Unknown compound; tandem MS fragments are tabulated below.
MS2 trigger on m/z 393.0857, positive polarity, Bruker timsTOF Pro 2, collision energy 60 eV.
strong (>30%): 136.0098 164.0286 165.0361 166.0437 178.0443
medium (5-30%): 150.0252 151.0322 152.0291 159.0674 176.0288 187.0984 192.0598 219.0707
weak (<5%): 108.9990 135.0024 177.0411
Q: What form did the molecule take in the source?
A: [M+H]+
Q: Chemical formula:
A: C17H17FN4O2S2
Q: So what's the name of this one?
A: 1-(3-fluoro-2-methylbenzenesulfonyl)-4-{thieno[3,2-d]pyrimidin-4-yl}piperazine
Q: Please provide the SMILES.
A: Cc1c(F)cccc1S(=O)(=O)N1CCN(c2ncnc3ccsc23)CC1
